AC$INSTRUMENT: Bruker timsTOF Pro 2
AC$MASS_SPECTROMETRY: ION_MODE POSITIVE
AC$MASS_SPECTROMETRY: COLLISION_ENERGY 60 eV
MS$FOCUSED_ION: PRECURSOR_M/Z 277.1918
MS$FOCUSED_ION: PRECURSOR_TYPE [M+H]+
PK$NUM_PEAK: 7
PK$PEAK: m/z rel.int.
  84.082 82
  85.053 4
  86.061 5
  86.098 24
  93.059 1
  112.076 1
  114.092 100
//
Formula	C16H24N2O2
Groups	amide, tertiary amine, benzene ring, morpholine
Smiles	CCc1cc(NC(=O)C2COCCN2CC)ccc1C
